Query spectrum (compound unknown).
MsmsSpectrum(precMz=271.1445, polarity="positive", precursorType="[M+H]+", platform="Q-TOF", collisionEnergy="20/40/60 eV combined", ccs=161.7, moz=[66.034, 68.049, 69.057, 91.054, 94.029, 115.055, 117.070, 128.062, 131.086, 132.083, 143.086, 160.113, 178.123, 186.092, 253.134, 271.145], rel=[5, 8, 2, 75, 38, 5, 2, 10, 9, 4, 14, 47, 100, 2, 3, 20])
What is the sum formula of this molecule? C16H18N2O2
Substructures: amide, alcohol, benzene ring, pyrrolidine
Report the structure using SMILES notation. OCC1(c2ccccc2)CCN(C(=O)c2ccc[nH]2)C1
